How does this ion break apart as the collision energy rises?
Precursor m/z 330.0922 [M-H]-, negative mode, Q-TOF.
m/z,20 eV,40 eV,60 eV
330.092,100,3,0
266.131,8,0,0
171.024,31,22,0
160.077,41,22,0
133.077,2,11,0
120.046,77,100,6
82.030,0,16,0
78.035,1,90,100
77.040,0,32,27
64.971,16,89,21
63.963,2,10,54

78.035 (C5H4N-) becomes the base peak at high energy, while 330.092 (C16H16N3O3S-) holds that role at low energy.
- Peak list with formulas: 160.077 C10H10NO-; 120.046 C7H6NO-; 82.030 C4H4NO-; 78.035 C5H4N-; 77.040 C6H5-; 64.971 HO2S-; 63.963 O2S-
- From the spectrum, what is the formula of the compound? C16H17N3O3S
- What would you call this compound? 1-benzoyl-N-[(pyridin-3-yl)methyl]azetidine-3-sulfonamide
- Structure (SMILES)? O=C(c1ccccc1)N1CC(S(=O)(=O)NCc2cccnc2)C1
